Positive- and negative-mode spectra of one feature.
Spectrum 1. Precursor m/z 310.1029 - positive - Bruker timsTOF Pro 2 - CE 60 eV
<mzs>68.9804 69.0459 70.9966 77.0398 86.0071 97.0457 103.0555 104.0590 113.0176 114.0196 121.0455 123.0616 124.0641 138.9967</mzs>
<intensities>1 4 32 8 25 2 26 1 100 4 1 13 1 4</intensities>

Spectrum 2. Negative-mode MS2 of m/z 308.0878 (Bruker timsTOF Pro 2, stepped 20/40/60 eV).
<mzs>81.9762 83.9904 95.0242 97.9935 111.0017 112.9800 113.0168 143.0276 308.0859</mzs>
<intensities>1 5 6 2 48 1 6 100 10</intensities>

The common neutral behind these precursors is 309.0956 from 310.1029 as [M+H]+, 309.0951 from 308.0878 as [M-H]-.
Best-fit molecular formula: C14H16FN3O2S
For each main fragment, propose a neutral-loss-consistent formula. from the [M-H]- precursor, 143.0276 C5H7N2OS-, 113.0168 C4H5N2S-, 111.0017 C4H3N2S-, 83.9904 C3H2NS-
Which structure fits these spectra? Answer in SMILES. c1cccc(CCNC(=O)Nc2nc(COC)cs2)c1F
Compound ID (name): 1-[2-(2-fluorophenyl)ethyl]-3-[4-(methoxymethyl)-1,3-thiazol-2-yl]urea
